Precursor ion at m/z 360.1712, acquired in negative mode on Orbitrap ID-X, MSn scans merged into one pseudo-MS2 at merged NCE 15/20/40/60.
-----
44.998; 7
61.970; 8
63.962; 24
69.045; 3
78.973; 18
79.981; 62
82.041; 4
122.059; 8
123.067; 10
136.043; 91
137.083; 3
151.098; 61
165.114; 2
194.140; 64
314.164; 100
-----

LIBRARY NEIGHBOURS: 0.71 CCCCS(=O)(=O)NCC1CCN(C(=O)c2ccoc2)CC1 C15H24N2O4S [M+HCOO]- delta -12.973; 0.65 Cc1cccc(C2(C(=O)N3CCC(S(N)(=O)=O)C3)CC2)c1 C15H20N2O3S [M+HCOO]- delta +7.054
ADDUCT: [M+HCOO]-
NEUTRAL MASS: 315.1729
CANDIDATE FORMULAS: C13H25N5O2S (+0.3 ppm), C11H19F2N9 (-0.5 ppm), C12H27ClFN3O3 (+1.6 ppm), C21H21N3 (-1.7 ppm), C8H20F3N9O (-4.1 ppm); 10 CHNOPSFCl formulas within 5 ppm
FORMULA: C13H25N5O2S
SMILES: CCCCS(=O)(=O)NCCNc1cc(NCC)nc(C)n1
